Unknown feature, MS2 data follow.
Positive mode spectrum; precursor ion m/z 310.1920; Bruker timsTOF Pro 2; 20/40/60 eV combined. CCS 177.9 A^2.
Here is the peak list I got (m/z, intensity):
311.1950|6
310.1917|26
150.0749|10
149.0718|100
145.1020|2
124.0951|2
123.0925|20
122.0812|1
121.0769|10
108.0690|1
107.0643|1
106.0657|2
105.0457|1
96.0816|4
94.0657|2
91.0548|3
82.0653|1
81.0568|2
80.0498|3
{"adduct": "[M+H]+", "diagnostic_ions": "91.0548 = benzyl/tropylium", "formula": "C19H23N3O", "smiles": "Cc1ccc(NC(=O)NC(Cc2ccccc2)C2CC2)c(C)n1"}
